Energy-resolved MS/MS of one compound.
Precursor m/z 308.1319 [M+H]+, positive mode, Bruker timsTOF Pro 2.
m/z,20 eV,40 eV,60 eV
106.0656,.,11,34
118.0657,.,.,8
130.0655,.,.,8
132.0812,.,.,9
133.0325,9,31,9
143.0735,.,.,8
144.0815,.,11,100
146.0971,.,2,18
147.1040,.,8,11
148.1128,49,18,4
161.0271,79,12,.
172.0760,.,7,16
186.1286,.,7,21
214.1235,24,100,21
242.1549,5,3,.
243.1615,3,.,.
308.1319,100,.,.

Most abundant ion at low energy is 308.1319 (C16H22NO3S+); at high energy it is 144.0815 (C10H10N+).
Annotated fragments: 214.1235 C14H16NO+, 186.1286 C13H16N+, 172.0760 C11H10NO+, 161.0271 C6H9O3S+, 148.1128 C10H14N+, 147.1040 C10H13N+, 146.0971 C10H12N+, 144.0815 C10H10N+. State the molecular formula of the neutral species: C16H21NO3S. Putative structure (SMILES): CC1Cc2ccccc2N(C(=O)CC2CCS(=O)(=O)C2)C1.
